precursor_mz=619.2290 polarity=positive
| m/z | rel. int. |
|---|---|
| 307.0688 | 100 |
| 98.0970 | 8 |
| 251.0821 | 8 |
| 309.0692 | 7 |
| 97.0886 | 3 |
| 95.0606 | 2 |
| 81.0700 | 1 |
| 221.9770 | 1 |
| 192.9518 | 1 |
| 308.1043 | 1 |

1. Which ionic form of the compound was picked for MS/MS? [2M+H]+
2. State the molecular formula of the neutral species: C17H15N3O3
3. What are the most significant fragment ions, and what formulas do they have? 251.0821 C15H11N2O2+
4. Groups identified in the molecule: amide; benzene ring; pyridine; furan
5. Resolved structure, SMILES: CNC(=O)CNC(=O)c1cc(-c2ccco2)nc2ccccc12
6. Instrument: Bruker timsTOF Pro 2
7. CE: 60 eV
8. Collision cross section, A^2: 235.2
